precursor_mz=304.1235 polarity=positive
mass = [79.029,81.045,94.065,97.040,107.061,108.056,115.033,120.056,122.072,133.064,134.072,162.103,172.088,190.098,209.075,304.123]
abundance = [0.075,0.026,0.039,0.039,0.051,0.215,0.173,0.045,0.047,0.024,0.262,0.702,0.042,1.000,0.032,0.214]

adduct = [M+H]+
formula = C14H17N5OS
groups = amide; piperidine; thiazole
smiles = c1(NC(=O)C2CCCN(c3cnccn3)C2)ncc(C)s1
instrument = Bruker timsTOF Pro 2
collision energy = stepped 20/40/60 eV
ccs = 166.6
